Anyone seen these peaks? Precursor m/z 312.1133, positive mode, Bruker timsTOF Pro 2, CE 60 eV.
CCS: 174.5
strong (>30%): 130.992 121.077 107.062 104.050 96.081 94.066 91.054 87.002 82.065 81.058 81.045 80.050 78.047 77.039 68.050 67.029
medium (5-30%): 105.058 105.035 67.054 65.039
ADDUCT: [M+H]+
FORMULA: C12H17N5O3S
NAME: N-(5-cyclopropyl-1,2,4-oxadiazol-3-yl)-1-(2-methylpropyl)-1H-imidazole-4-sulfonamide
SMILES: CC(C)Cn1cnc(S(=O)(=O)Nc2noc(C3CC3)n2)c1
